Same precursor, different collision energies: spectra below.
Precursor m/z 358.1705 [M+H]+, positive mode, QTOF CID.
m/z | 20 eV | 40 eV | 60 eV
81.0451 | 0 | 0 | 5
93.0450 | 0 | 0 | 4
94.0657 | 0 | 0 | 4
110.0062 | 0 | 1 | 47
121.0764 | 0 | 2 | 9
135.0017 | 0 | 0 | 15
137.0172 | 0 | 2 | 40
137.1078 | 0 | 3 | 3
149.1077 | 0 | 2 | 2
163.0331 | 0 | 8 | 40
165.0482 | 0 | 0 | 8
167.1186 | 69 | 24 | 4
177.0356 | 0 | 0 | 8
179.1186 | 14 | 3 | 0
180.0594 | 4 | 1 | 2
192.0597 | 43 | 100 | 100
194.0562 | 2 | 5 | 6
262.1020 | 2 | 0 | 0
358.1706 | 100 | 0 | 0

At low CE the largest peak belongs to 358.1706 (C18H24N5OS+); by high CE, 192.0597 (C9H10N3S+) is largest.
{"fragments": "192.0597 C9H10N3S+; 179.1186 C10H15N2O+; 167.1186 C9H15N2O+; 163.0331 C8H7N2S+; 137.0172 C6H5N2S+; 135.0017 C6H3N2S+", "formula": "C18H23N5OS", "smiles": "CCc1nc(NCC2CCOC2c2ccnn2CC)c2ccsc2n1", "name": "2-ethyl-N-{[(2R,3S)-2-(1-ethyl-1H-pyrazol-5-yl)oxolan-3-yl]methyl}thieno[2,3-d]pyrimidin-4-amine"}
